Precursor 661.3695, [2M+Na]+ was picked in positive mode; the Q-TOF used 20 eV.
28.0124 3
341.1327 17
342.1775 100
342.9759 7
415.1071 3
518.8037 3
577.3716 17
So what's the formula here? C17H25N3O3
Parent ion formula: C34H50N6NaO6+
